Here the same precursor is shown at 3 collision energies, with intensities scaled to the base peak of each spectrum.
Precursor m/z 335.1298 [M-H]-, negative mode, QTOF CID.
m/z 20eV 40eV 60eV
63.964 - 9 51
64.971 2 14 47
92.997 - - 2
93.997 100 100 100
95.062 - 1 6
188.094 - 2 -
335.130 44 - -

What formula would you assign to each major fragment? 93.997 CH4NO2S-; 64.971 HO2S-; 63.964 O2S-
Which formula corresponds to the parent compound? C14H20N6O2S
Best-matching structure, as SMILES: CNS(=O)(=O)C1CCN(c2ccc(-n3nc(C)cc3C)nn2)C1
